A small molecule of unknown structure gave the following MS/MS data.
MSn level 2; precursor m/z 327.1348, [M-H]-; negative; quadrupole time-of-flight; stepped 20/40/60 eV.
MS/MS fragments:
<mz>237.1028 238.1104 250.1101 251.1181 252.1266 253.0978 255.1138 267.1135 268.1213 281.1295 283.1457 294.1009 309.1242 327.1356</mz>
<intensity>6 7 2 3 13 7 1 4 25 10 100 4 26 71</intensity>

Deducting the [M-H]- adduct from the precursor gives 327.1348 + 1.0073 = 328.1421 Da.
Exam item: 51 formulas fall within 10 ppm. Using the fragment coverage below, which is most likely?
C18H20N2O4 -0.7 ppm, 100%
C9H22FN6O4P -1.0 ppm, 96%
C10H24N4O6S +1.3 ppm, 100%
C14H24F3O3P +1.7 ppm, 100%
Coverage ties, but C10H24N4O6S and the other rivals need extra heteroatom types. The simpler C18H20N2O4 is right (-0.7 ppm; RDBE 10).
Annotated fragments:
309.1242 C18H17N2O3-, loss of water (H2O)
294.1009 C17H14N2O3-, loss of CH5O
283.1457 C17H19N2O2-, loss of carbon dioxide (CO2)
281.1295 C17H17N2O2-, loss of formic acid (or H2O + CO) (CH2O2)
268.1213 C16H16N2O2-, loss of C2H3O2
267.1135 C16H15N2O2-, loss of acetic acid (C2H4O2)
253.0978 C15H13N2O2-, loss of C3H6O2
237.1028 C15H13N2O-, loss of C3H6O3
Which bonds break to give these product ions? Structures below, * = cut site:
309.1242 *C(=O)CCc1c(C)nc(C=Cc2cccc(COC)c2)[nH]c1=O
283.1457 *CCc1c(C)nc(C=Cc2cccc(COC)c2)[nH]c1=O
281.1295 *CCc1c(C)nc(C=Cc2cccc(COC)c2)[nH]c1=O
268.1213 *Cc1c(C)nc(C=Cc2cccc(COC)c2)[nH]c1=O
Solution: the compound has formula C18H20N2O4 and SMILES COCc1cccc(C=Cc2nc(C)c(CCC(=O)O)c(=O)[nH]2)c1.
